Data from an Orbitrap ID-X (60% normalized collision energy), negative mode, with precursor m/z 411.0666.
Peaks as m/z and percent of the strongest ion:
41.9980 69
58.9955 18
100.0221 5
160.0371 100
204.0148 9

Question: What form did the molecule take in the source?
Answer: [M+HCOO]-
Question: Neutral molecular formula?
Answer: C14H17F3N2O2S2
Question: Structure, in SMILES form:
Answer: O=C(NCC1(O)CSCCSC1)Nc1ccc(C(F)(F)F)cc1
Question: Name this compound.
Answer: 1-[(6-Hydroxy-1,4-dithiepan-6-yl)methyl]-3-[4-(trifluoromethyl)phenyl]urea
